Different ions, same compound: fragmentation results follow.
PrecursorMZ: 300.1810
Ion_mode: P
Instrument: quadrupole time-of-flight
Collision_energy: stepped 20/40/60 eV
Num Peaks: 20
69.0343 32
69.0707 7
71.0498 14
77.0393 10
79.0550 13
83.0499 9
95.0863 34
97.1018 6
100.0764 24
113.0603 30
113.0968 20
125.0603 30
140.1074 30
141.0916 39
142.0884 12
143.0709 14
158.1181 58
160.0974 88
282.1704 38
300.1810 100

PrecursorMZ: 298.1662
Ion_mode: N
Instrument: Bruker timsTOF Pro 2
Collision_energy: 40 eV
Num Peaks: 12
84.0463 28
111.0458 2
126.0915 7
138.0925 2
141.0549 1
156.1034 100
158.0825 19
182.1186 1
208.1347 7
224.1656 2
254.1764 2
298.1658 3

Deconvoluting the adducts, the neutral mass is 299.1737 from 300.1810 as [M+H]+, 299.1735 from 298.1662 as [M-H]-.
Question: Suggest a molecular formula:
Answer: C15H25NO5
Question: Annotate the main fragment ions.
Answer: from the [M+H]+ precursor, 282.1704 C15H24NO4+, 160.0974 C7H14NO3+, 158.1181 C8H16NO2+, 141.0916 C8H13O2+, 95.0863 C7H11+
Question: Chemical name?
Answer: 2-{4-[2-(propan-2-yl)oxolane-3-amido]oxan-4-yl}acetic acid
Question: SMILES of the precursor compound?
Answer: CC(C)C1OCCC1C(=O)NC1(CC(=O)O)CCOCC1
